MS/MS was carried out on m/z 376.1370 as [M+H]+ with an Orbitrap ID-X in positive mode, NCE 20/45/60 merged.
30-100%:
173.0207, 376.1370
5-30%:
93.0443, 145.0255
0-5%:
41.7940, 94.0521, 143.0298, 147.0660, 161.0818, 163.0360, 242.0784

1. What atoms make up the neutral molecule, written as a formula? C18H16F3N5O
2. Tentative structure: O=C(c1ccc(C(F)(F)F)cc1)N1CCN(c2nnc3ccccn23)CC1
3. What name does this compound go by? 1-{[1,2,4]TRIAZOLO[4,3-A]PYRIDIN-3-YL}-4-[4-(TRIFLUOROMETHYL)BENZOYL]PIPERAZINE
